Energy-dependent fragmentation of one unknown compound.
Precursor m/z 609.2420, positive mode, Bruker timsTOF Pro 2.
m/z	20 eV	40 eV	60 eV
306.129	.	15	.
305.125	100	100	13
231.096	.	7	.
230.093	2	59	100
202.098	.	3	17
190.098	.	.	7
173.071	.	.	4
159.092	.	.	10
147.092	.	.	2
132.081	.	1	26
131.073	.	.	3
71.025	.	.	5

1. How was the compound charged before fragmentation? [2M+H]+
2. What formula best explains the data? C14H16N4O4
3. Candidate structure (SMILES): Cc1ccc(C)c(-n2cnc(=O)n2CC(=O)NCC(=O)O)c1
